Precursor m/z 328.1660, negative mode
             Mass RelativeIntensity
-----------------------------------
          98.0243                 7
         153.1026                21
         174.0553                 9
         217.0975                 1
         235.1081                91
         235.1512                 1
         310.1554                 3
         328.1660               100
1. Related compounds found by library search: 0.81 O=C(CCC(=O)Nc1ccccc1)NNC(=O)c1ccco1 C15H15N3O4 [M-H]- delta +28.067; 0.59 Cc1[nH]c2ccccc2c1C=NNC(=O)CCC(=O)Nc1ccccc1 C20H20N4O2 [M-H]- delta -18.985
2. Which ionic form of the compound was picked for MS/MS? [M-H]-
3. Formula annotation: C18H23N3O3
4. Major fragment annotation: 235.1081 C12H15N2O3-; 174.0553 C10H8NO2-; 153.1026 C8H13N2O-; 98.0243 C4H4NO2-
5. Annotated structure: CC1(C)CC(=O)CC(=NNC(=O)CCC(=O)Nc2ccccc2)C1
6. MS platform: Orbitrap ID-X
7. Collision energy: 20% (normalized)
